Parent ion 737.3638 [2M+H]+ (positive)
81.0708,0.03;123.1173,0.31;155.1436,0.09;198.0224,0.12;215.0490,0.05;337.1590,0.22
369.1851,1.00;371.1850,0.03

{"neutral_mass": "368.1770", "formula": "C18H28N2O4S", "rdbe": "6", "groups": "amide, methoxy, sulfonamide, benzene ring", "smiles": "CCC1(CC)C(NC(=O)c2cc(C)ccc2S(N)(=O)=O)C(C)C1OC", "instrument": "Bruker timsTOF Pro 2", "collision_energy": "40 eV", "ccs": "272.2"}
